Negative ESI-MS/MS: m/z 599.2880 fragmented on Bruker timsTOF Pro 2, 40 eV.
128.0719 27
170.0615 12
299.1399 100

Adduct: [2M-H]-
Neutral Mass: 300.1474
Formula: C17H20N2O3
Smiles: Cc1cccc2[nH]cc(CC(=O)N3CCC(C(=O)O)CC3)c12
